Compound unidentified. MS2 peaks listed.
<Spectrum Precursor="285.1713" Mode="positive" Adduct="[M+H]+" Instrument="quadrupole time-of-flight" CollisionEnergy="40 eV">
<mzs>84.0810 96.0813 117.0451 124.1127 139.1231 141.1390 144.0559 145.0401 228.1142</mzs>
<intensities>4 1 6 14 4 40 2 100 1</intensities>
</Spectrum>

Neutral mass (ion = [M+H]+): 285.1713 - 1.0073 = 284.1640 Da.
Formula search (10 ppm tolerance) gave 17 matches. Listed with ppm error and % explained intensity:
C8H22ClFN8 +0.1 ppm, 84%
C16H20N4O +1.1 ppm, 100%
C9H17FN10 +6.5 ppm, 40%
In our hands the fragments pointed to C16H20N4O: +1.1 ppm, RDBE 9.
Product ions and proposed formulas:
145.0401 C8H5N2O+, loss of C8H16N2
141.1390 C8H17N2+, loss of C8H4N2O
139.1231 C8H15N2+, loss of C8H6N2O
124.1127 C8H14N+, loss of C8H7N3O
117.0451 C7H5N2+, loss of C9H16N2O
84.0810 C5H10N+, loss of C11H11N3O
Explained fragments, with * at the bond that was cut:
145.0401 *C(=O)c1c[nH]c2cccnc12
141.1390 *N1CC2CCCN2CC1C
139.1231 *N1CC2CCCN2CC1C
124.1127 *CC1CCCN1CC(*)C
It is 3-methyl-2-{1H-pyrrolo[3,2-b]pyridine-3-carbonyl}-octahydropyrrolo[1,2-a]pyrazine, C16H20N4O; SMILES string n1cccc2[nH]cc(C(=O)N3CC4CCCN4CC3C)c12.
